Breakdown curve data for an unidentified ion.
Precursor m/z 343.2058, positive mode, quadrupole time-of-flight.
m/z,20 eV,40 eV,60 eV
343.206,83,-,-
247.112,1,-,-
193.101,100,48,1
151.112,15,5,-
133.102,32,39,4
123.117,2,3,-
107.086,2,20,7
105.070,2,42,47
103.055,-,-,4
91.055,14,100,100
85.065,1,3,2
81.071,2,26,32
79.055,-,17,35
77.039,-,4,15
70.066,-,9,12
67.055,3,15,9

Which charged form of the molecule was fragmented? [M+H]+. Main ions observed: 151.112 C10H15O+; 133.102 C10H13+; 107.086 C8H11+; 105.070 C8H9+; 91.055 C7H7+; 81.071 C6H9+; 79.055 C6H7+; 77.039 C6H5+. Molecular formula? C17H30N2O3S. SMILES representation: CC(C)NS(=O)(=O)C1CCN(C(=O)C2CC2C2CCCCC2)C1.
